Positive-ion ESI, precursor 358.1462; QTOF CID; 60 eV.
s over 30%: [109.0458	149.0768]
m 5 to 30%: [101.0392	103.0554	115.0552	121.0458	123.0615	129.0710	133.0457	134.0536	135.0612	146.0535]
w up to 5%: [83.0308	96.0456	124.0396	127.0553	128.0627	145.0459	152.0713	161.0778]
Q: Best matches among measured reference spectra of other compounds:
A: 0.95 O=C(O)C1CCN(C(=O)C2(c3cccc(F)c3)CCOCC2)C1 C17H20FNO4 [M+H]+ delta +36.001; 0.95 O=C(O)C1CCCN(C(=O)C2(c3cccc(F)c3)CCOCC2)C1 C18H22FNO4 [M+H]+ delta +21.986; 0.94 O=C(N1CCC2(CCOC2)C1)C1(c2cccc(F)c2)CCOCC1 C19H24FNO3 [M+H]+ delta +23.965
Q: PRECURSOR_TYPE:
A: [M+H]+
Q: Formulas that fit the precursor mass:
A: C20H20FNO4 (+3.6 ppm), C13H28NO6PS (+4.0 ppm), C10H24N5O7P (-6.8 ppm); 71 CHNOPSFCl formulas within 10 ppm
Q: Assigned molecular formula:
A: C20H20FNO4
Q: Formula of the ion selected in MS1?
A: C20H21FNO4+
Q: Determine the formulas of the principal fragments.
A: 149.0768 C10H10F+, 146.0535 C10H7F+, 135.0612 C9H8F+, 134.0536 C9H7F+, 133.0457 C9H6F+, 123.0615 C8H8F+, 121.0458 C8H6F+, 109.0458 C7H6F+
Q: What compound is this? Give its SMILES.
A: O=C(Nc1cccc2c1OCCO2)C1(c2cccc(F)c2)CCOCC1
Q: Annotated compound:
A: N-(2,3-dihydro-1,4-benzodioxin-5-yl)-4-(3-fluorophenyl)oxane-4-carboxamide
